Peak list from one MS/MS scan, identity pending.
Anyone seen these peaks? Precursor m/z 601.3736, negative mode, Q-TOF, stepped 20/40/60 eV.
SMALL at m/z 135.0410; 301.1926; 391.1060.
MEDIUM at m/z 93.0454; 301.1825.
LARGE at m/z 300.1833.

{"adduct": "[2M-H]-", "formula": "C16H23N5O", "smiles": "c1nn(CCC(C)C)c(CC)c1NC(=O)c1ccnnc1C"}
